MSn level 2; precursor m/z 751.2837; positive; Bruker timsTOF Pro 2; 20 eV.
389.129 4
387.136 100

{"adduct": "[2M+Na]+", "formula": "C18H24N2O4S", "precursor_ion": "C36H48N4NaO8S2+", "rdbe": "8"}
